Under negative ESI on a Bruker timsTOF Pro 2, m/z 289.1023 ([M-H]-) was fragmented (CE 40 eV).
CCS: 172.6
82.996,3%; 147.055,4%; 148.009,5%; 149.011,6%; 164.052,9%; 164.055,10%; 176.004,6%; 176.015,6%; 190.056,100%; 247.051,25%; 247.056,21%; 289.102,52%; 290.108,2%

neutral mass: 290.1089
formula: C15H18N2O2S
smiles: CC1CCc2c(sc(NC(=O)C3CCCO3)c2C#N)C1
